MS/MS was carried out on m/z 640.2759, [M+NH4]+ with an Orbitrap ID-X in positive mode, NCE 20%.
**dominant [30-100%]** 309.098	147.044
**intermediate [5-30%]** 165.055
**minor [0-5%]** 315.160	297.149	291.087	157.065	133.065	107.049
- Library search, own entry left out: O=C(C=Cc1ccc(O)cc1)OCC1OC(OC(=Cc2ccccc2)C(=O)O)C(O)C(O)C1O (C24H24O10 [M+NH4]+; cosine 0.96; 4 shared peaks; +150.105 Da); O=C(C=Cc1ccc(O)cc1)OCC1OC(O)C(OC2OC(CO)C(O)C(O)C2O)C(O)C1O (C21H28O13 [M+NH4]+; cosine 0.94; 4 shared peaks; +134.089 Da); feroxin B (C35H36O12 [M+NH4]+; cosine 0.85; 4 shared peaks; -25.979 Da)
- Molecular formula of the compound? C34H38O11
- Identify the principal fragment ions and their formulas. 309.098 C15H17O7+; 297.149 C19H21O3+; 291.087 C15H15O6+; 165.055 C9H9O3+; 147.044 C9H7O2+
- What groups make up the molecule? ester, ketone, phenol, alcohol, glycoside, benzene ring
- SMILES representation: O=C(CCc1ccc(O)cc1)CC(CCc1ccc(O)cc1)OC1OC(COC(=O)C=Cc2ccc(O)cc2)C(O)C(O)C1O
